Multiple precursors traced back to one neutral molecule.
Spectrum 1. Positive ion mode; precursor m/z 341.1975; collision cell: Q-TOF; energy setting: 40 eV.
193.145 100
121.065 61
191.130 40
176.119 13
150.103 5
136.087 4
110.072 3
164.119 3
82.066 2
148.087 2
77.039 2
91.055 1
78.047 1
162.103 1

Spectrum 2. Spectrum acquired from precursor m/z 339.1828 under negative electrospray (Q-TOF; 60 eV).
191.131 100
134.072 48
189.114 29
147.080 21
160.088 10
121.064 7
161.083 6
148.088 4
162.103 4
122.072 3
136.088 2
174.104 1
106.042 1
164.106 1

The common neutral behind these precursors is 340.1902 from 341.1975 as [M+H]+, 340.1901 from 339.1828 as [M-H]-.
Question: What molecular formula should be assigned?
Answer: C19H24N4O2
Question: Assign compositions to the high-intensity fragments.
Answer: from the [M-H]- precursor, 191.131 C10H15N4-; 189.114 C10H13N4-; 160.088 C9H10N3-; 134.072 C7H8N3-; 121.064 C8H9O-
Question: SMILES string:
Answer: COc1ccc(CC(=O)N2CCC(c3n[nH]c(C4CC4)n3)CC2)cc1
